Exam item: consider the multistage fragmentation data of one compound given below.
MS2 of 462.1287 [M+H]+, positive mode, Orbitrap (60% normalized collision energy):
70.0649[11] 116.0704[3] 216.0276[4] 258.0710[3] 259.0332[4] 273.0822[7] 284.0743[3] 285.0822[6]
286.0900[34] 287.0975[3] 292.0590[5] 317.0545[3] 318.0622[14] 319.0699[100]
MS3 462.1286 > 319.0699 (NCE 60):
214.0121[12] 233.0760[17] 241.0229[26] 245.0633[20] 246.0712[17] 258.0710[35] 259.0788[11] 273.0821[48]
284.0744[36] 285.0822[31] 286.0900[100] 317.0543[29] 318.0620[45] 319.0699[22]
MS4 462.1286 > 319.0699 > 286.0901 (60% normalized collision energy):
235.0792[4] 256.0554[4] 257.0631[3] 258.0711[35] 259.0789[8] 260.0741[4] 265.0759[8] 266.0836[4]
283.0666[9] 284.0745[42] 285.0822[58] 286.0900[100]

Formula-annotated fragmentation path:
C25H21FN3O3S+ -(C6H9NO3)-> C19H12FN2S+ -(HS)-> C19H11FN2+
{"formula": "C25H20FN3O3S", "name": "1-({[3-cyano-4-(4-fluorophenyl)-6-phenyl-2-pyridinyl]sulfanyl}acetyl)proline", "smiles": "c1(-c2cc(-c3ccccc3)nc(SCC(=O)N3CCCC3C(=O)O)c2C#N)ccc(F)cc1"}
